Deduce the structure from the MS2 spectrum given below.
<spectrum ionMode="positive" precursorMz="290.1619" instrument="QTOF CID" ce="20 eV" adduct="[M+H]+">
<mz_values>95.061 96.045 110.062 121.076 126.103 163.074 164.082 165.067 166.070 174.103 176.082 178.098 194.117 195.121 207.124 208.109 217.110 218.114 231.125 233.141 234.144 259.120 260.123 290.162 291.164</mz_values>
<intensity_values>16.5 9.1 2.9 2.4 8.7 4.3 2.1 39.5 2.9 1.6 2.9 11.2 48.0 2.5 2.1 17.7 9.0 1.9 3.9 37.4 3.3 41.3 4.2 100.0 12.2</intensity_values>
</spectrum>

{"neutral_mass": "289.1539", "formula": "C14H19N5O2", "groups": "lactam, secondary amine, pyrazole", "smiles": "Cc1cc(CNC2CC(=O)N(C)C2c2ccnn2C)on1"}
